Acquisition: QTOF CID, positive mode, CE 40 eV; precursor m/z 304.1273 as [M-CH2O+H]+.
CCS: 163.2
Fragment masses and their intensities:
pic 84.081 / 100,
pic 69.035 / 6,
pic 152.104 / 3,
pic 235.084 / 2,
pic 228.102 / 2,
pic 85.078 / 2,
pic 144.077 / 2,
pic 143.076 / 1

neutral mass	333.1311
candidate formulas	C17H20FN3OS (-1.6 ppm), C9H19ClF3N7O (+4.3 ppm), C12H17F6N3O (+9.0 ppm); 53 CHNOPSFCl formulas within 10 ppm
formula	C17H20FN3OS
smiles	Cc1cc(C)n(-c2ccc(C(=O)N3CCCSCC3)cc2F)n1
